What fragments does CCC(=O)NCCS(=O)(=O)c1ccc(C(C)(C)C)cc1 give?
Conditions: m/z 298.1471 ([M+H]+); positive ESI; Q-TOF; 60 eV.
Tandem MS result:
77.039:106[C6H5+] 79.055:192[C6H7+] 91.055:901 93.070:71 100.076:55[C5H10NO+] 103.055:124 105.070:999 115.054:147[C9H7+] 117.071:300[C9H9+] 118.078:224[C9H10+] 119.086:140[C9H11+] 131.086:154[C10H11+] 133.102:264[C10H13+] 138.014:165[C7H6OS+] 166.045:104[C9H10OS+]
